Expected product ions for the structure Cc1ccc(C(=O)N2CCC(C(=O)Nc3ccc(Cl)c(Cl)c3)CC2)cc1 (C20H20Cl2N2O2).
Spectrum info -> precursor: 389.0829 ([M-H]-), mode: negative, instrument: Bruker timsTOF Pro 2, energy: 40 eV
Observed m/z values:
above 30% of base peak	159.9722 [C6H4Cl2N-]
5-30%	134.0617 [C8H8NO-]; 200.1090 [C13H14NO-]; 228.1036 [C14H14NO2-]; 389.0802 [C20H19Cl2N2O2-]
below 5%	93.0336 [C6H5O-]; 123.9961 [C6H3ClN-]
